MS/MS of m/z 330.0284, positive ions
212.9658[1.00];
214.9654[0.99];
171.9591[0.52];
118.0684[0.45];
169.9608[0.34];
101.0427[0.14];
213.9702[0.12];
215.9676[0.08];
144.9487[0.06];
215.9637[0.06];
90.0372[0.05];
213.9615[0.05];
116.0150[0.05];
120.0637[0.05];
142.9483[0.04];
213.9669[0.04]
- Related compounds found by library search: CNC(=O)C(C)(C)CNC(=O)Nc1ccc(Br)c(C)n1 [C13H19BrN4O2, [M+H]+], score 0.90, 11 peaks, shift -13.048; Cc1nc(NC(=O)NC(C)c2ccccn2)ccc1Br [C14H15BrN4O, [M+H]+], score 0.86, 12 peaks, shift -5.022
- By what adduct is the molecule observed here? [M+H]+
- Molecule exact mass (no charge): 329.0197
- Formula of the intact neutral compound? C12H16BrN3OS
- Exercise: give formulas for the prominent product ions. 213.9615 C6H5BrN3O+; 212.9658 C7H6BrN2O+; 169.9608 C6H5BrN+; 118.0684 C5H12NS+; 101.0427 C5H9S+; 90.0372 C3H8NS+
- Compound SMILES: Cc1nc(NC(=O)N2CCCSCC2)ccc1Br
- Which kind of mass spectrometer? Bruker timsTOF Pro 2
- Which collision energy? 40 eV
- Collision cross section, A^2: 166.0
